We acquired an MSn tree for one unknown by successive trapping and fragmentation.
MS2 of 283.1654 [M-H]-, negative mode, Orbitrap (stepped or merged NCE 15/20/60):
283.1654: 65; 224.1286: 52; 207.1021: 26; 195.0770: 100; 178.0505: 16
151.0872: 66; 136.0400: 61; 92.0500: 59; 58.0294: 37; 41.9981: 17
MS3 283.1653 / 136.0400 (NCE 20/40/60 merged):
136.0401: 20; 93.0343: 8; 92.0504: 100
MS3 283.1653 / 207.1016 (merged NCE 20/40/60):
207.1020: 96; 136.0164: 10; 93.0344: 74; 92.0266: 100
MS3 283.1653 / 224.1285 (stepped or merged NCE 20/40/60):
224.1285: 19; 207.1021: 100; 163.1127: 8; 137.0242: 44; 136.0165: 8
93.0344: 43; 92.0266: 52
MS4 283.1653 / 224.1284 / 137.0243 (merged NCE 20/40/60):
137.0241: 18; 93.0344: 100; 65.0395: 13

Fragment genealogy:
C14H23N2O4-, minus C7H17NO2 gives C7H6NO2-
C14H23N2O4-, minus C2H8N2O gives C12H15O3-
C14H23N2O4-, minus C2H5NO gives C12H18NO3-, minus C5H13N gives C7H5O3-
Q: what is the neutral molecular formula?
C14H24N2O4
Propose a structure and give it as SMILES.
CCC(CC)OC1C=C(C(=O)O)CC(N)C1NC(C)=O
So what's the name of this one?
Oseltamivir acid
